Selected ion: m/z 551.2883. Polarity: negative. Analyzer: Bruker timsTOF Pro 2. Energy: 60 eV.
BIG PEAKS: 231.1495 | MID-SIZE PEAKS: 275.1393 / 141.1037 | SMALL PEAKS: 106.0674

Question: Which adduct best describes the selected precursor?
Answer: [2M-H]-
Question: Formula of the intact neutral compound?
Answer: C15H20N2O3
Question: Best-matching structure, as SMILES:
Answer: Cc1ccc(NC(=O)C2CCCCN2C)cc1C(=O)O
